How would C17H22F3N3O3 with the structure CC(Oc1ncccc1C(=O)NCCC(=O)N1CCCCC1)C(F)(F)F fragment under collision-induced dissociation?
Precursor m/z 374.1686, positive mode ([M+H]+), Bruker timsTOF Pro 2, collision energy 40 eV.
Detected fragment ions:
peaks <- data.frame(moz = c(86.096, 122.024, 140.108, 218.043, 247.069, 289.080),
  height = c(7, 11, 7, 100, 5, 2))
CCS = 185.1
